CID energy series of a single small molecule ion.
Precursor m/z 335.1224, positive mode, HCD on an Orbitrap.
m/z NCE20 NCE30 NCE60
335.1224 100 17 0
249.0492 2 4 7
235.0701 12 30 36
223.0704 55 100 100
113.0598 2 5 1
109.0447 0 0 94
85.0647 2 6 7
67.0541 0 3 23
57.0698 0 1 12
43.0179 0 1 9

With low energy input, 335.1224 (C17H20FN2O2S+) is the prominent product ion; with high energy input, 223.0704 (C11H12FN2S+) is.
Adduct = [M+H]+
Fragments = 235.0701 C12H12FN2S+; 223.0704 C11H12FN2S+; 109.0447 C7H6F+; 67.0541 C5H7+; 57.0698 C4H9+
Formula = C17H19FN2O2S
Smiles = Cc1nc(NC(=O)C2CCCOC2)sc1Cc1ccc(F)cc1
